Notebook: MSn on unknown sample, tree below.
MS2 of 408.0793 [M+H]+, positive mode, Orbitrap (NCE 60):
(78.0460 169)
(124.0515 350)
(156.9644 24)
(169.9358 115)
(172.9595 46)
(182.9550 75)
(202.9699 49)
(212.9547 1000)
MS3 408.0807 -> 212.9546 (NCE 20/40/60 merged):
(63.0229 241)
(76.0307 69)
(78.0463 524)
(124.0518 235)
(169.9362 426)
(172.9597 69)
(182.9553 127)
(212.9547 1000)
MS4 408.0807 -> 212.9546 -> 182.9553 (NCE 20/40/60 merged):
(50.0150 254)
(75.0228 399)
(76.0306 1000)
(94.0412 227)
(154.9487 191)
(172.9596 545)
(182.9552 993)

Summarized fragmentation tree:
C19H23BrNO4+ -(C11H17NO2)-> C8H6BrO2+
Proposed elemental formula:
C19H22BrNO4
SMILES:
COc1ccc(Br)c(C(=O)NCC(OCCO)c2ccc(C)cc2)c1
